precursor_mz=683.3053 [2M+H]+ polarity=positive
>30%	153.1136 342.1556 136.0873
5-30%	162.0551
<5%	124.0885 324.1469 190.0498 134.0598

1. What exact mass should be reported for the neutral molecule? 341.1488
2. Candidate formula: C17H19N5O3
3. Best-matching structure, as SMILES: C(=O)(CN1C(=O)COc2ccccc21)NCCc1nnc2n1CCC2
4. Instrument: Bruker timsTOF Pro 2
5. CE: 60 eV
6. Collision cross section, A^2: 240.7
